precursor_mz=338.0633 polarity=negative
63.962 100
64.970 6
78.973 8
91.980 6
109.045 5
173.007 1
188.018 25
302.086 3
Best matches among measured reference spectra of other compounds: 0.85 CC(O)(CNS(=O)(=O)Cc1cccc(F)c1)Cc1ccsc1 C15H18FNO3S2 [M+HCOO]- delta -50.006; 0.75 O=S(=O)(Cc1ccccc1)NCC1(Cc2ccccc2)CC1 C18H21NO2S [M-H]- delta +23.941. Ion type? [M+Cl]-. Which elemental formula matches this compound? C13H18FNO4S. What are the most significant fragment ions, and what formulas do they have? 188.018 C10H6NOS-, 78.973 HNO2S-, 63.962 O2S-. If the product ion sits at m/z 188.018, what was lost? C3H12ClFO3. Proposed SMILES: O=S(=O)(Cc1cccc(F)c1)NCC1(O)CCOCC1. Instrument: Orbitrap ID-X. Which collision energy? NCE 60%.
